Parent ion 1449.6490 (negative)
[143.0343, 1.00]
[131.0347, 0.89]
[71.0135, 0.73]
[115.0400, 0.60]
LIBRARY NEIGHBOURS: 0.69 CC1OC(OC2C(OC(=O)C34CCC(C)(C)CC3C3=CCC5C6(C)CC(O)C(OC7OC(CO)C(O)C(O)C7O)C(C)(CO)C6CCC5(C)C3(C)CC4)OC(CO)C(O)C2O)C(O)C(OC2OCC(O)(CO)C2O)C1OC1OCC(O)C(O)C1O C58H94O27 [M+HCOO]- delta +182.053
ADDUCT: [M-H]-
NEUTRAL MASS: 1450.6616
FORMULA: C68H106O33
CLASS: Lipids and lipid-like molecules > Prenol lipids > Terpene glycosides
SMILES: CC=C(C)C(=O)OC1C(OC(C)=O)C23C(O)OC4(CCC5C6(C)CCC(OC7OC(C(=O)O)C(O)C(OC8OC(CO)C(O)C(O)C8OC8OC(C)C(O)C(O)C8OC8OCC(O)C(O)C8O)C7OC7OC(CO)C(O)C(O)C7O)C(C)(C)C6CCC5(C)C4(C)CC2OC(C)=O)C3CC1(C)C
INSTRUMENT: Orbitrap ID-X
COLLISION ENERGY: NCE 45%
